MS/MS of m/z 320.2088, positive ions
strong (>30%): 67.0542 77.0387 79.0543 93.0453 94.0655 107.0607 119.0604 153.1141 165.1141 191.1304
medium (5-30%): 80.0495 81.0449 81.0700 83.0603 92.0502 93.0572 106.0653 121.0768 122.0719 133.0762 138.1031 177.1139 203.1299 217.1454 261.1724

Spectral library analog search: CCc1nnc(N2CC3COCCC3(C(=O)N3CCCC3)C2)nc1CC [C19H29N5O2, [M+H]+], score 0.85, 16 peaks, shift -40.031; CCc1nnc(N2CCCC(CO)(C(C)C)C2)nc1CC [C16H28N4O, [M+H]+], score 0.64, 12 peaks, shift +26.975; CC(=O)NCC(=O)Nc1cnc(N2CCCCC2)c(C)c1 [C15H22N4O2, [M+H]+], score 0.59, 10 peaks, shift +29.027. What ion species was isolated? [M+H]+. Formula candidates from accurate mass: C13H26FN5O3 (-1.4 ppm), C16H25N5O2 (+2.2 ppm), C15H30ClN3O2 (-3.5 ppm), C11H25F4N5O (+6.3 ppm), C14H24F3N5 (+9.8 ppm); 12 CHNOPSFCl formulas within 10 ppm. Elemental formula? C16H25N5O2. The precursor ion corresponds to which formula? C16H26N5O2+. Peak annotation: 191.1304 C10H15N4+, 165.1141 C8H13N4+, 153.1141 C7H13N4+, 107.0607 C6H7N2+, 94.0655 C6H8N+, 93.0453 C5H5N2+, 79.0543 C6H7+, 77.0387 C6H5+. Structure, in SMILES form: CCc1nnc(N2CC3COCCC3(C(=O)NC)C2)nc1CC. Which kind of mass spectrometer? Bruker timsTOF Pro 2. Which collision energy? 60 eV. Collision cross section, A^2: 179.2.
